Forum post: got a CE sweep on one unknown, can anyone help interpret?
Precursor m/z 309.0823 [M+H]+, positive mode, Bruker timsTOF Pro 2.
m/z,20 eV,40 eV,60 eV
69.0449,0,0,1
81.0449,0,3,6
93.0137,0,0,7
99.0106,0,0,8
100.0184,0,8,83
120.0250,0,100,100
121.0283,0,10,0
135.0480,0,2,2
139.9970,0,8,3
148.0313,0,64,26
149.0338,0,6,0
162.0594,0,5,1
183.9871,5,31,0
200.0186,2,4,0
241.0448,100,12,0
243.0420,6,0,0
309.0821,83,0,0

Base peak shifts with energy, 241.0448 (C10H10FN2O2S+) first, then 120.0250 (C7H3FN+) at the top of the ramp.
Molecular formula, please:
C13H13FN4O2S
SMILES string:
CN(CCn1cccn1)S(=O)(=O)c1cccc(F)c1C#N
So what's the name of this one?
2-cyano-3-fluoro-N-methyl-N-[2-(1H-pyrazol-1-yl)ethyl]benzene-1-sulfonamide
